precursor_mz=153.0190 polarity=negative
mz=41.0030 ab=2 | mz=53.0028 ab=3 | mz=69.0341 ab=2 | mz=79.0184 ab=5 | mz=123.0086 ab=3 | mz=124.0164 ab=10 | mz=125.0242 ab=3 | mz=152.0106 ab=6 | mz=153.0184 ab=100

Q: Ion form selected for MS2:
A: [M-H]-
Q: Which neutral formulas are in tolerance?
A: C5H8F2OS (-0.8 ppm), C7H6O4 (-2.2 ppm)
Q: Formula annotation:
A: C7H6O4
Q: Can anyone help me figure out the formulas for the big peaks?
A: 125.0242 C6H5O3-; 124.0164 C6H4O3-; 79.0184 C5H3O-
Q: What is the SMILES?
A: O=Cc1cc(O)c(O)c(O)c1
Q: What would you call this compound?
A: 3,4,5-Trihydroxybenzaldehyde
Q: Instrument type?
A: Orbitrap ID-X, MSn scans merged into one pseudo-MS2
Q: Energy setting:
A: stepped or merged NCE 20/40/45/60
